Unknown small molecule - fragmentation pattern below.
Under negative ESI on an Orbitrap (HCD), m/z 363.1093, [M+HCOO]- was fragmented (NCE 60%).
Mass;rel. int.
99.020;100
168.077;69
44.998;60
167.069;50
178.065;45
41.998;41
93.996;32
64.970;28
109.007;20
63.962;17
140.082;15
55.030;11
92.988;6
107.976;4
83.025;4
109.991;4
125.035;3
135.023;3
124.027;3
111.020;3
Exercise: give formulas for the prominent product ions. 178.065 C5H12N3O2S-; 168.077 C7H10N3O2-; 41.998 CNO-. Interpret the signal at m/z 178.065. C5H12N3O2S-. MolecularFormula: C10H18N6O4S. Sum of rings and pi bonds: 5. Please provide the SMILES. CNS(=O)(=O)N1CCN(C(=O)Cn2ncn(C)c2=O)CC1.
